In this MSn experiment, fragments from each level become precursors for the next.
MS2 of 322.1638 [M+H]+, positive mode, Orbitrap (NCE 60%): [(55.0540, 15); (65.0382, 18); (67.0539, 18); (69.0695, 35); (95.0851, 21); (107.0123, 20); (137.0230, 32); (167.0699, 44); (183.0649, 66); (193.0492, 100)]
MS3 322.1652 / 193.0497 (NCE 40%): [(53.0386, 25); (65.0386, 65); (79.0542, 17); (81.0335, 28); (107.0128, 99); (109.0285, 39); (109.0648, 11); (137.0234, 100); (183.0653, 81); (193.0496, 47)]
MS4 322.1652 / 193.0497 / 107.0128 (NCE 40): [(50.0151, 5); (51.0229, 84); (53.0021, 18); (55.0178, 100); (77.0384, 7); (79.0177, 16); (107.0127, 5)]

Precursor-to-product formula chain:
C17H24NO5+, minus C7H15NO gives C10H9O4+, minus C4H6O2 gives C6H3O2+
Which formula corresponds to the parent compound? C17H23NO5. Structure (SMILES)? COc1cc(C(=O)NC2CCOC(C)(C)C2)cc2c1OCCO2.
